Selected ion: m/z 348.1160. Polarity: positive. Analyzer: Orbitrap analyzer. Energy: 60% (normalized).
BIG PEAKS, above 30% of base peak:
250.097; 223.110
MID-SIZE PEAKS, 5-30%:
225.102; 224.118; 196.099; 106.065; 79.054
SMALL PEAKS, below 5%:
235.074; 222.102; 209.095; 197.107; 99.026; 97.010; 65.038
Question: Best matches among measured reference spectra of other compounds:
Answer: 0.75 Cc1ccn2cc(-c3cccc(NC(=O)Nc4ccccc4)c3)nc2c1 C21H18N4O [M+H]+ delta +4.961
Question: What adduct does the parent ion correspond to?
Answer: [M+H]+
Question: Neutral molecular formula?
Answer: C20H17N3OS
Question: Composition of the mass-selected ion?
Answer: C20H18N3OS+
Question: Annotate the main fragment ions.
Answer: 250.097 C15H12N3O+; 224.118 C14H14N3+; 223.110 C14H13N3+; 222.102 C14H12N3+; 106.065 C7H8N+; 99.026 C5H7S+; 97.010 C5H5S+; 79.054 C6H7+
Question: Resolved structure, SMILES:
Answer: Cc1ccc2nc(-c3ccc(NC(=O)Cc4cccs4)cc3)[nH]c2c1
